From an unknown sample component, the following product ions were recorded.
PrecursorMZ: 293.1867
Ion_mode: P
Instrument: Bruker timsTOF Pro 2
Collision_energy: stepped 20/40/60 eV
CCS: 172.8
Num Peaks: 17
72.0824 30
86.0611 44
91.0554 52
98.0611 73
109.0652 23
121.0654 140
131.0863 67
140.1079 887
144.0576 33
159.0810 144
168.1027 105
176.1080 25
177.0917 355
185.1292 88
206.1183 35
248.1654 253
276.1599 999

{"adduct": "[M+H]+", "neutral_mass": "292.1787", "formula": "C16H24N2O3", "rdbe": "6", "smiles": "Cc1ccccc1OCCCC(=O)NCC(C)(C)C(N)=O"}
